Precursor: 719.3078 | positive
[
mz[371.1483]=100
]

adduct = [2M+Na]+
formula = C20H20N4O2
fragments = 371.1483 C20H20N4NaO2+
instrument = Bruker timsTOF Pro 2
collision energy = stepped 20/40/60 eV
ccs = 262.1
